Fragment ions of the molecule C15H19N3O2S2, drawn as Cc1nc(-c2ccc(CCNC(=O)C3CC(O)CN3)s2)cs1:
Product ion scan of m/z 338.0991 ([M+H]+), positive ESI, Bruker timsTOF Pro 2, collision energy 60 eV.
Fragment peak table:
LARGE (above 30% of base peak) at m/z 68.050 [C4H6N+] / 86.061 [C4H8NO+] / 123.027 / 134.019 / 208.026 [C10H10NS2+].
MEDIUM (5-30%) at m/z 163.045 [C9H9NS+] / 166.998 / 196.026 [C9H10NS2+].
